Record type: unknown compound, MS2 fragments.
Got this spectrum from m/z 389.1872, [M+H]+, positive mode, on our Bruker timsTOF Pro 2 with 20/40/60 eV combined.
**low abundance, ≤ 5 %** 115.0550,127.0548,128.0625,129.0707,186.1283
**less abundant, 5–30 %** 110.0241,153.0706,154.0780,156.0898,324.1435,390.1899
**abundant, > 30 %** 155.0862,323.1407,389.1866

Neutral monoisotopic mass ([M+H]+): 389.1872 - 1.0073 = 388.1799 Da
At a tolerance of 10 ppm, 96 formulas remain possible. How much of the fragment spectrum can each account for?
C14H25FN8O2S -1.5 ppm, 88%
C15H26FN6O3P +2.9 ppm, 93%
C24H24N2O3 +3.2 ppm, 93%
Tie-break: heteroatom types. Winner C24H24N2O3 (+3.2 ppm, RDBE 14); runner-up C15H26FN6O3P needs more element kinds.
Formulas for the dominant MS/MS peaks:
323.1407 C19H19N2O3+, loss of C5H6
155.0862 C12H11+, loss of C12H14N2O3
154.0780 C12H10+, loss of C12H15N2O3
153.0706 C12H9+, loss of C12H16N2O3
129.0707 C10H9+, loss of C14H16N2O3
127.0548 C10H7+, loss of C14H18N2O3
115.0550 C9H7+, loss of C15H18N2O3
110.0241 C5H4NO2+, loss of C19H21NO
It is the C24H24N2O3 compound drawn as CN(CCc1cccc2ccccc12)C(=O)CN1C(=O)C2C3C=CC(C3)C2C1=O.
